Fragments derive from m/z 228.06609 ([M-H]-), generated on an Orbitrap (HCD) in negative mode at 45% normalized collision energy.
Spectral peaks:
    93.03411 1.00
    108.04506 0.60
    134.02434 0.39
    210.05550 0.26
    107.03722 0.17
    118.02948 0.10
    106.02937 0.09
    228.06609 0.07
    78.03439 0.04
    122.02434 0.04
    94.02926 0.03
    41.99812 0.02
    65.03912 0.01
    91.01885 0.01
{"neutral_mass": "229.0739", "candidate_formulas": "C11H13F2NS (-1.4 ppm), C8H12ClN5O (+1.4 ppm), C13H11NO3 (-2.3 ppm), C5H13ClFN5O2 (-3.6 ppm); 7 CHNOPSFCl formulas within 5 ppm", "formula": "C13H11NO3", "fragments": "210.05550 C13H8NO2-, 134.02434 C7H4NO2-, 118.02948 C7H4NO-, 108.04506 C6H6NO-, 107.03722 C6H5NO-, 106.02937 C6H4NO-, 93.03411 C6H5O-, 78.03439 C5H4N-", "smiles": "O=C(Nc1ccc(O)cc1)c1ccccc1O", "name": "osalmid"}
